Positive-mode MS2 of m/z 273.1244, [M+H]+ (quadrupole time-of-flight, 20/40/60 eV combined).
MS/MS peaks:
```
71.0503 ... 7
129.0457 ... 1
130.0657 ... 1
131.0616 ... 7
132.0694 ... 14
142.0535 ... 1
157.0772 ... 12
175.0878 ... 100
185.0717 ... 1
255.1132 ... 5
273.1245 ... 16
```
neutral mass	272.1161
formula	C15H16N2O3
rdbe	9
groups	amide, benzene ring
smiles	Cc1cnc(-c2ccccc2NC(=O)C2CCCO2)o1
